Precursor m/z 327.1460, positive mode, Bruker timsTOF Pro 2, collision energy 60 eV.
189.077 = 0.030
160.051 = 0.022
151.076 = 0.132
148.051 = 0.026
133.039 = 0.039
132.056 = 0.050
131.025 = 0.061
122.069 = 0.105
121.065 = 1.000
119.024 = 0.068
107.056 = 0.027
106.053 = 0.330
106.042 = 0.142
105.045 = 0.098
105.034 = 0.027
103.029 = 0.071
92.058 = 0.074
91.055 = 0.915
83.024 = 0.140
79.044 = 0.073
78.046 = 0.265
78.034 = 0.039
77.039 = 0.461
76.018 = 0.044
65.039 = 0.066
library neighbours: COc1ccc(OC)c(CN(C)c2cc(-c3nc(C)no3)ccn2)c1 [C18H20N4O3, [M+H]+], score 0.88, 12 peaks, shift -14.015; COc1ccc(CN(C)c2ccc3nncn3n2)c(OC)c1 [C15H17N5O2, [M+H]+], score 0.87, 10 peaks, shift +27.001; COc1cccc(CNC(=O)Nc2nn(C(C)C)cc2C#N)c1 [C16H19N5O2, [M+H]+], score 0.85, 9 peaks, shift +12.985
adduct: [M+H]+
neutral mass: 326.1379
formula: C17H18N4O3
fragments: 121.065 C8H9O+; 106.053 C6H6N2+; 91.055 C7H7+; 78.046 C6H6+; 77.039 C6H5+
diagnostic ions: 121.065 = methoxybenzyl; 91.055 = benzyl/tropylium; 77.039 = phenyl
smiles: COc1ccc(CNc2cc(-c3nc(C)no3)ccn2)c(OC)c1
